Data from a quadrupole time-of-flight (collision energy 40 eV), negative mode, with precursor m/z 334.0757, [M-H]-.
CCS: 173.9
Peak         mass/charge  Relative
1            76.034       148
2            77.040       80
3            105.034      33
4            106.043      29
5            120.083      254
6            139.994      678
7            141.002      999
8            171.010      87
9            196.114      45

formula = C16H17NO5S
rdbe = 9
groups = carboxylic acid, methoxy, aniline nitrogen, sulfonamide, benzene ring
smiles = COc1ccc(S(=O)(=O)N(C)c2cccc(C)c2)cc1C(=O)O
name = 2-methoxy-5-[methyl(3-methylphenyl)sulfamoyl]benzoic acid
